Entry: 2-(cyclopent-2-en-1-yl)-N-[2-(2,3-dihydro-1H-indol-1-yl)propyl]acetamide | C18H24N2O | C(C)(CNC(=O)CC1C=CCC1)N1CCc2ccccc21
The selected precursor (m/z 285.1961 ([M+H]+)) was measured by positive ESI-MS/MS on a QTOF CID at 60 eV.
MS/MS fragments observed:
intense (>30%): 67.055 [C5H7+]
moderate (5-30%): 65.039 [C5H5+], 79.054 [C6H7+], 81.070 [C6H9+], 91.055 [C7H7+], 100.077 [C5H10NO+], 117.058 [C8H7N+], 118.066 [C8H8N+], 120.082 [C8H10N+], 130.066 [C9H8N+], 144.082 [C10H10N+], 145.089 [C10H11N+]
